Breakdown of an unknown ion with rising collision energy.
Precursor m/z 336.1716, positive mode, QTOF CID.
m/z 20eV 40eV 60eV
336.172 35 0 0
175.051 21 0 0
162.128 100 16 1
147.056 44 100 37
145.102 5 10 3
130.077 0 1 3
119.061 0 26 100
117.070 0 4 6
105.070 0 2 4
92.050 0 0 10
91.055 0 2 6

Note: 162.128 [C11H16N+] is the top peak at low CE, replaced by 119.061 [C7H7N2+] once the energy is high.
{"adduct": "[M+H]+", "formula": "C20H21N3O2", "smiles": "CCC1Cc2ccccc2CN1C(=O)Cn1c(=O)[nH]c2ccccc21"}
